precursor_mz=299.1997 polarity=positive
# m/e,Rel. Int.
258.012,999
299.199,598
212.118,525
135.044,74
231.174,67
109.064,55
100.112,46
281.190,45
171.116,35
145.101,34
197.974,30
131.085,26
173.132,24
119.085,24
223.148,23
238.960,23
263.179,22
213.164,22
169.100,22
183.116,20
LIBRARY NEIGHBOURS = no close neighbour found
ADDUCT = [M+H]+
NEUTRAL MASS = 298.1933
FORMULA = C20H26O2
FRAGMENTS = 281.190 C20H25O+, 231.174 C16H23O+, 171.116 C13H15+, 145.101 C11H13+, 109.064 C7H9O+
NEUTRAL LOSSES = H2O (water) to 281.190
RDBE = 8
NAME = norethindrone
SMILES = C#CC1(O)CCC2C3CCC4=CC(=O)CCC4C3CCC21C
INSTRUMENT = Orbitrap ID-X
COLLISION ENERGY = NCE 20
